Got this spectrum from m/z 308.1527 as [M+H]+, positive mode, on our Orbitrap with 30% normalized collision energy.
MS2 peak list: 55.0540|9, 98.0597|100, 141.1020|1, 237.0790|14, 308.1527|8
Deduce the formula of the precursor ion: C16H23ClN3O+
Assign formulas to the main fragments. 237.0790 C12H14ClN2O+, 98.0597 C5H8NO+, 55.0540 C4H7+
Annotated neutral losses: C4H9N (pyrrolidine) to 237.0790
What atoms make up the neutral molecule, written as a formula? C16H22ClN3O
Functional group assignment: aniline nitrogen, urea, benzene ring, piperazine, pyrrolidine, aryl chloride
Molecular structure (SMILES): Cc1ccc(Cl)cc1N1CCN(C(=O)N2CCCC2)CC1
